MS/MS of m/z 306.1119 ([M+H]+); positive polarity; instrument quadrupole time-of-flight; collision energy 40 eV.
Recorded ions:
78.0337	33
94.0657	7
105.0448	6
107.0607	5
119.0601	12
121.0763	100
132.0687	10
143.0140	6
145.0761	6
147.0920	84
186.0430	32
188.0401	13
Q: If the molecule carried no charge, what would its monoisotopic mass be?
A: 305.1043
Q: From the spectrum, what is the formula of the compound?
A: C14H16ClN5O
Q: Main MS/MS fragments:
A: 186.0430 C7H9ClN3O+, 147.0920 C9H11N2+, 145.0761 C9H9N2+, 132.0687 C8H8N2+, 121.0763 C7H9N2+, 119.0601 C7H7N2+, 105.0448 C6H5N2+, 78.0337 C5H4N+
Q: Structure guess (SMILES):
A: Cn1ncc(N2CCN(c3ccccn3)CC2)c(Cl)c1=O
